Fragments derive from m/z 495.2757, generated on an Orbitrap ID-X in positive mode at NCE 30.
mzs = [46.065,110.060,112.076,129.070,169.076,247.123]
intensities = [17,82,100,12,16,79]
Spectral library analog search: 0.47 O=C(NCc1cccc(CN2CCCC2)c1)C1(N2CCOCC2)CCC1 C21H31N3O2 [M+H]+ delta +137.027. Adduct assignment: [M+H]+. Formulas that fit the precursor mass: C31H34N4O2 (+0.5 ppm), C19H37F2N8O3P (-2.0 ppm), C18H39ClN10O2S (+3.5 ppm); 83 CHNOPSFCl formulas within 5 ppm. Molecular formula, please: C31H34N4O2. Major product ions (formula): 247.123 C17H15N2+; 169.076 C11H9N2+; 129.070 C10H9+; 112.076 C6H10NO+; 110.060 C6H8NO+; 46.065 C2H8N+. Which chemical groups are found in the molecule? amide; secondary amine; benzene ring; pyrazole. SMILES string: CCC(=C(c1ccc(OCCNCC=CC(=O)N(C)C)cc1)c1ccc2[nH]ncc2c1)c1ccccc1.
